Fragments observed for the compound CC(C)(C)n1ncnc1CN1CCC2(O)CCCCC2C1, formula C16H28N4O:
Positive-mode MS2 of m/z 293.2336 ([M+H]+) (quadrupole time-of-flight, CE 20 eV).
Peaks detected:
111.0669 4
150.1281 20
168.1387 94
219.1607 51
237.1713 32
275.2234 41
293.2339 100
CCS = 174.2
